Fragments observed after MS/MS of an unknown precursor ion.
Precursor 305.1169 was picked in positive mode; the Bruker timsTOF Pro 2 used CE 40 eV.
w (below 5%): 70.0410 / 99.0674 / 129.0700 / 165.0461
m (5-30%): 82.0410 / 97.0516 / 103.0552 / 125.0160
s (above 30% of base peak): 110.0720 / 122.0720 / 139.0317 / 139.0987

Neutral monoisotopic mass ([M+H]+): 305.1169 - 1.0073 = 304.1096 Da
Formula: C15H17ClN4O, +1.8 ppm, RDBE 9 (one of 53 candidates at 10 ppm).
Fragment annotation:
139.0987 C6H11N4+, loss of C9H7ClO
139.0317 C8H8Cl+, loss of C7H10N4O
125.0160 C7H6Cl+, loss of C8H12N4O; chlorobenzyl
122.0720 C6H8N3+, loss of C9H10ClNO
110.0720 C5H8N3+, loss of C10H10ClNO
103.0552 C8H7+, loss of C7H11ClN4O
97.0516 C3H5N4+, loss of C12H13ClO
Fragment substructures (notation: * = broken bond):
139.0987 *NCc1nncn1C1CC1
139.0317 *CCc1cccc(Cl)c1
125.0160 *Cc1cccc(Cl)c1
122.0720 *Cc1nncn1C1CC1
Note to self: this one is c1cc(Cl)cc(CCC(=O)NCc2nncn2C2CC2)c1, C15H17ClN4O.
